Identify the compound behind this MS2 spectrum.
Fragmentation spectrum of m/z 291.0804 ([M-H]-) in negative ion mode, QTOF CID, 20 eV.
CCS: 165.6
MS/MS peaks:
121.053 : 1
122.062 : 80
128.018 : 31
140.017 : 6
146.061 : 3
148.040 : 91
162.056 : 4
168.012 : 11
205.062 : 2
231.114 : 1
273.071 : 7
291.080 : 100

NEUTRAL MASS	292.0882
PRECURSOR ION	C14H15N2O3S-
FRAGMENTS	148.040 C8H6NO2-; 128.018 C5H6NOS-; 122.062 C7H8NO-
FORMULA	C14H16N2O3S
RDBE	8
GROUPS	amide; phenol; benzene ring; thiazole
SMILES	Cc1cccc(O)c1NC(=O)Cn1c(C)c(C)sc1=O
